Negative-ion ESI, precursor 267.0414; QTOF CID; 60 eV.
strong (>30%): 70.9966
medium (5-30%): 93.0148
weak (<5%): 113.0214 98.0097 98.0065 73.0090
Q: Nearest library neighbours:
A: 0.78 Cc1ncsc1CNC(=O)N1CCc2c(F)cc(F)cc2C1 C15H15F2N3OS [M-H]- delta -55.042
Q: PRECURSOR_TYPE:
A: [M-H]-
Q: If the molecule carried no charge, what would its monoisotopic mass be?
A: 268.0482
Q: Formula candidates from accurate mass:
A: C14H8N2O4 (+1.0 ppm), C12H10F2N2OS (+1.8 ppm), C8H9N6O3P (+4.9 ppm), C13H11F2O2P (+8.2 ppm); 36 CHNOPSFCl formulas within 10 ppm
Q: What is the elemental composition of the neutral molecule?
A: C12H10F2N2OS
Q: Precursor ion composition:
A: C12H9F2N2OS-
Q: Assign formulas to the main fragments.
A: 93.0148 C6H2F-
Q: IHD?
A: 8
Q: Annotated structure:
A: Cc1ncsc1C(=O)NCc1cc(F)cc(F)c1
